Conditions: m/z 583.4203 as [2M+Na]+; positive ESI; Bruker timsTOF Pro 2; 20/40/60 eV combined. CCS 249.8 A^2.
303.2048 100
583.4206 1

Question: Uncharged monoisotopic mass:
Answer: 280.2151
Question: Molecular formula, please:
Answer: C16H28N2O2
Question: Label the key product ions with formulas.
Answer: 303.2048 C16H28N2NaO2+
